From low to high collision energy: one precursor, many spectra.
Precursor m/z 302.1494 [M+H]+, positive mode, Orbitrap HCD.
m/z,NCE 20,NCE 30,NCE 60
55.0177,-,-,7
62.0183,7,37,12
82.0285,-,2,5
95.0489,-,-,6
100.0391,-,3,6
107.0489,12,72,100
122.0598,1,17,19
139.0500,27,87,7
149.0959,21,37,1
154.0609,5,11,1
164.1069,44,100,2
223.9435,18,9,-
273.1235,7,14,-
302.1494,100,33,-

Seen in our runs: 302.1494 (C16H20N3O3+) tops the low-energy scan, 107.0489 (C7H7O+) tops the high-energy scan.
FORMULA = C16H19N3O3
SMILES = CCCOc1ccc(CNC(=O)c2cnc(OC)nc2)cc1
NAME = 2-METHOXY-N-[(4-PROPOXYPHENYL)METHYL]PYRIMIDINE-5-CARBOXAMIDE
